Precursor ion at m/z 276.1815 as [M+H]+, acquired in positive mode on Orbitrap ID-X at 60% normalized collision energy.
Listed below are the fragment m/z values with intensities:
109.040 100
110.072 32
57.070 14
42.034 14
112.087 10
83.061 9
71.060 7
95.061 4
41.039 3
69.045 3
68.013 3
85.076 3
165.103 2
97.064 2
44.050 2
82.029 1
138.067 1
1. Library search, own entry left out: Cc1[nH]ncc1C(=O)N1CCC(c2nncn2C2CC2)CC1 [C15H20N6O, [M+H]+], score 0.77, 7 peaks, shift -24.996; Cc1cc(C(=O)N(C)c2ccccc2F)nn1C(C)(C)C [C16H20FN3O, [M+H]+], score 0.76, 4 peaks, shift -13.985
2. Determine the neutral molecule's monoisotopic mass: 275.1746
3. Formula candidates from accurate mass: C14H29NS2 (+0.3 ppm), C14H21N5O (-1.4 ppm), C9H21F4N5 (+3.3 ppm), C13H25NO5 (+3.5 ppm)
4. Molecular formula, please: C14H21N5O
5. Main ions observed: 112.087 C5H10N3+, 110.072 C5H8N3+, 109.040 C5H5N2O+, 95.061 C5H7N2+, 83.061 C4H7N2+, 57.070 C4H9+, 42.034 C2H4N+, 41.039 C3H5+
6. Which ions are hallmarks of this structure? 57.070 = butyl cation
7. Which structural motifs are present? amide; pyrazole
8. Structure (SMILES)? c1(C(=O)N(C)c2cnn(C)c2)cnn(CC(C)C)c1C
